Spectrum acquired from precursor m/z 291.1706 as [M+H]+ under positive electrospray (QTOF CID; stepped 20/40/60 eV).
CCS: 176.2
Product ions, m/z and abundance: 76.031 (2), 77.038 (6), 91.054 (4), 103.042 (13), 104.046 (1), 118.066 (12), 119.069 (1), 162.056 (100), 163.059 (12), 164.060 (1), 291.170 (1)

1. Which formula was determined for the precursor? C16H23N2O3+
2. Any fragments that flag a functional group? 91.054 = benzyl/tropylium, 77.038 = phenyl
3. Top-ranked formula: C16H22N2O3
4. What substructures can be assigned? secondary amine; benzene ring
5. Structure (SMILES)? Cn1c(=O)oc2cc(CNCC3CCC(C)(C)O3)ccc21
6. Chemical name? 6-({[(5,5-dimethyloxolan-2-yl)methyl]amino}methyl)-3-methyl-2,3-dihydro-1,3-benzoxazol-2-one
